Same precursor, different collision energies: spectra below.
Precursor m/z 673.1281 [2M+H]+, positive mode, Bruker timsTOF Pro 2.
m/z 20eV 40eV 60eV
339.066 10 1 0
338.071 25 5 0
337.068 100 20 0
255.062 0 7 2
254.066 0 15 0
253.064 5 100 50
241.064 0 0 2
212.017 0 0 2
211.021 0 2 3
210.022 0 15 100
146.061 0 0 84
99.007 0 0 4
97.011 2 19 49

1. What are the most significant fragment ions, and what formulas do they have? 253.064 C11H13N2O3S+; 210.022 C9H8NO3S+; 146.061 C9H8NO+; 97.011 C5H5S+
2. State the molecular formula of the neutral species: C15H16N2O3S2
3. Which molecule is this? N-methyl-1-oxo-N-[(thiophen-3-yl)methyl]-1,2,3,4-tetrahydroisoquinoline-7-sulfonamide
4. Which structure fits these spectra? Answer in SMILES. CN(Cc1ccsc1)S(=O)(=O)c1ccc2c(c1)C(=O)NCC2
